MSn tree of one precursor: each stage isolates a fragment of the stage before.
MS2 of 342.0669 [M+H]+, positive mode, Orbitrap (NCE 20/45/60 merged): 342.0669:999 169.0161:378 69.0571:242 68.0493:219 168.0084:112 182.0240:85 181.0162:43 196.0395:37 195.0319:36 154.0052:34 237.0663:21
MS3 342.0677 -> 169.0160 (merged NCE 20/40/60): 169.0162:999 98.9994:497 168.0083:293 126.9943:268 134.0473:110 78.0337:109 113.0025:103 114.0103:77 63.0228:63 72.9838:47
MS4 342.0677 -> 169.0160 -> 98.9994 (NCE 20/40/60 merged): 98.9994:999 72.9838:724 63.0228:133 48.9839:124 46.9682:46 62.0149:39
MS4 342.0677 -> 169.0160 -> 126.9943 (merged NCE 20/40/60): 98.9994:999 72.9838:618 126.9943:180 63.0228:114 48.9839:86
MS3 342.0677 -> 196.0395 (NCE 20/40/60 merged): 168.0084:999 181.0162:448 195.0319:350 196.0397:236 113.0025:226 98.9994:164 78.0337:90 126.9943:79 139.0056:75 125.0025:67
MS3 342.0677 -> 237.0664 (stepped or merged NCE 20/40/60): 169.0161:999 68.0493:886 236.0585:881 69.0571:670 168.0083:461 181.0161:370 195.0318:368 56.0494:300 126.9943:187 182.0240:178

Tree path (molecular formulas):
C14H17ClN3O3S+ -(C7H11NO2S)-> C7H6ClN2O+ -(CH2N2)-> C6H4ClO+
Molecular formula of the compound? C14H16ClN3O3S
Annotation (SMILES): O=S(=O)(C1CC1)N1CCN(c2nc3cc(Cl)ccc3o2)CC1
